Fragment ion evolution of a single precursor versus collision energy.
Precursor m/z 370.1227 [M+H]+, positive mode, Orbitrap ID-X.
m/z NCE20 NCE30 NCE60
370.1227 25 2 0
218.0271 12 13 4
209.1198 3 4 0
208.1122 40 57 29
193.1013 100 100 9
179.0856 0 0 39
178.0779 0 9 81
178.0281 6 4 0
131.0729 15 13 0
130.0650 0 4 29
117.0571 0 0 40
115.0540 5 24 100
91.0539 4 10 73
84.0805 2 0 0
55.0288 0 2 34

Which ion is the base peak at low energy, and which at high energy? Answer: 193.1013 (C15H13+) and 115.0540 (C9H7+), respectively.
FRAGMENTS	208.1122 C15H14N+, 193.1013 C15H13+, 179.0856 C14H11+, 178.0779 C14H10+, 131.0729 C9H9N+, 130.0650 C9H8N+, 117.0571 C8H7N+, 115.0540 C9H7+
FORMULA	C19H19N3O3S
SMILES	Cc1onc(N)c1S(=O)(=O)N1Cc2ccccc2C(c2ccccc2)C1
